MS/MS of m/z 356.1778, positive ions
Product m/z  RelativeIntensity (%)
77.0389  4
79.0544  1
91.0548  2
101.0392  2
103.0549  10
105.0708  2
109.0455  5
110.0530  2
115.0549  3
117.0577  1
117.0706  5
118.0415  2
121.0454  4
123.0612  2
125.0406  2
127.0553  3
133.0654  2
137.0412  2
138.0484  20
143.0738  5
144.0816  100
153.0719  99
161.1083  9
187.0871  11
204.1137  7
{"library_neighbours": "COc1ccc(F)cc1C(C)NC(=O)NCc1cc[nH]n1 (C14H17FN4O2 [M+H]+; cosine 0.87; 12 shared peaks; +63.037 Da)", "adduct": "[M+H]+", "formula": "C20H22FN3O2", "groups": "methoxy; urea; benzene ring; indole; aryl fluoride", "smiles": "O(C)c1ccc(C(C)NC(=O)NCCc2c[nH]c3ccccc23)cc1F", "instrument": "Bruker timsTOF Pro 2", "collision_energy": "stepped 20/40/60 eV", "ccs": "179.8"}
